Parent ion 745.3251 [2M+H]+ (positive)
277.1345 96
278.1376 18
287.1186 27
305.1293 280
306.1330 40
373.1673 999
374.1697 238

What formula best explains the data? C22H20N4O2. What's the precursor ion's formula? C44H41N8O4+. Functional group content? amide; lactam; benzene ring; pyrrolidine; imidazole. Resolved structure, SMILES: O=C(c1ccc(Cn2ccnc2)cc1)N1CCC2(C1)C(=O)Nc1ccccc12. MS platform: Bruker timsTOF Pro 2. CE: 20/40/60 eV combined. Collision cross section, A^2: 267.4.
